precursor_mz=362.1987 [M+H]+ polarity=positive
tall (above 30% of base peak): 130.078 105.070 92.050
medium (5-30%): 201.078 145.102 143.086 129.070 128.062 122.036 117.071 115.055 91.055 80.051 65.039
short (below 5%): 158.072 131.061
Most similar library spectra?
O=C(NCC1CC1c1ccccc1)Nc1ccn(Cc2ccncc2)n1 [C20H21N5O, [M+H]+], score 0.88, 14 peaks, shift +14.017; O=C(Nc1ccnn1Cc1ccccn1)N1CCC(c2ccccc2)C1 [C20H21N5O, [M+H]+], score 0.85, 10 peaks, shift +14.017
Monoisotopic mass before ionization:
361.1903
Candidate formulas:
C18H32FNOS2 (+1.4 ppm), C21H23N5O (+3.2 ppm), C13H24F5N5O (+3.7 ppm), C21H31NS2 (+4.5 ppm); 41 CHNOPSFCl formulas within 10 ppm
Give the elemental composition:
C21H23N5O
Any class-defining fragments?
91.055 = benzyl/tropylium
What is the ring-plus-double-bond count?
13
Report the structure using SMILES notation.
Cc1cccc(C2CCN(C(=O)Nc3ccn(Cc4ccncc4)n3)C2)c1
Instrument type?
Bruker timsTOF Pro 2
Collision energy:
60 eV
Collision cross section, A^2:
200.0
